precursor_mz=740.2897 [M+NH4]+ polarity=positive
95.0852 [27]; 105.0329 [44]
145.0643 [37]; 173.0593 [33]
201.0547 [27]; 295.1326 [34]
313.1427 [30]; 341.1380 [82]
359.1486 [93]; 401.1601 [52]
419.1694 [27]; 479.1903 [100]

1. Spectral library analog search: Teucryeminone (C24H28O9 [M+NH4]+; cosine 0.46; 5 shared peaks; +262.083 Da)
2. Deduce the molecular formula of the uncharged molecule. C38H42O14
3. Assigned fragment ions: 479.1903 C24H31O10+, 105.0329 C7H5O+
4. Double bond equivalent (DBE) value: 18
5. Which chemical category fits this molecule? Organic acids and derivatives > Carboxylic acids and derivatives
6. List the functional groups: ester; ketone; alcohol; benzene ring; epoxide
7. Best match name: Kansuinine B
8. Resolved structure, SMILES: CC(=O)OC12C(=O)C(C)C3OC3C(C)(C)C(=O)C(O)C(OC(=O)c3ccccc3)C(=C)C(OC(=O)c3ccccc3)C1C(OC(C)=O)C(C)(O)C2O
9. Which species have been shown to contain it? Euphorbia kansui
10. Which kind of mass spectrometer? Orbitrap ID-X, MSn scans merged into one pseudo-MS2
11. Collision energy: merged NCE 15/20/40/60
